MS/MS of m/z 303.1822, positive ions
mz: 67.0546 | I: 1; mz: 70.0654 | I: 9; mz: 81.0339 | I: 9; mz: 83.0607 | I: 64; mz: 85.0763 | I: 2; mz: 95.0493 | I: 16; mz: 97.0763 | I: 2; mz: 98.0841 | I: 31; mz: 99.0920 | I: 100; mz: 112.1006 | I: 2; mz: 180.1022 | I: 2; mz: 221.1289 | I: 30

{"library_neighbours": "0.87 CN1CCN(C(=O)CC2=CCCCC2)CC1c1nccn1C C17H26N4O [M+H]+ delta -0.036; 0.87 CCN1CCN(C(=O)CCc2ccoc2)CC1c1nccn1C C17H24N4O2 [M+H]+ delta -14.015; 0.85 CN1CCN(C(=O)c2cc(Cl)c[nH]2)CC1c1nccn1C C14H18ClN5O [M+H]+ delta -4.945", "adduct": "[M+H]+", "neutral_mass": "302.1743", "candidate_formulas": "C8H24ClFN8O (+1.2 ppm), C16H22N4O2 (+2.1 ppm), C11H23ClN8 (+5.0 ppm); 16 CHNOPSFCl formulas within 10 ppm", "formula": "C16H22N4O2", "precursor_ion": "C16H23N4O2+", "fragments": "221.1289 C12H17N2O2+, 99.0920 C5H11N2+, 98.0841 C5H10N2+, 95.0493 C6H7O+, 83.0607 C4H7N2+", "rdbe": "8", "smiles": "CN1CCN(C(=O)CCc2ccoc2)CC1c1nccn1C", "name": "3-(furan-3-yl)-1-[4-methyl-3-(1-methyl-1H-imidazol-2-yl)piperazin-1-yl]propan-1-one", "instrument": "Bruker timsTOF Pro 2", "collision_energy": "40 eV", "ccs": "162.6"}
